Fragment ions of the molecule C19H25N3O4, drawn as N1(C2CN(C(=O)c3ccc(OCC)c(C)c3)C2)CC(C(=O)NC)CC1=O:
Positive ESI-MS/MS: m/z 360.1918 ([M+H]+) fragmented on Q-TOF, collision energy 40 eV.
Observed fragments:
MAJOR [30-100%]: 126.056 [C6H8NO2+] 135.045 [C8H7O2+] 163.076 [C10H11O2+] 199.108 | MODERATE [5-30%]: 86.061 [C4H8NO+] 107.050 [C7H7O+] 114.056 [C5H8NO2+] 122.061 [C7H8NO+] 140.071 [C7H10NO2+] 155.082 [C7H11N2O2+] 181.099 [C9H13N2O2+] | MINOR [0-5%]: 77.038 [C6H5+] 96.082 [C6H10N+]
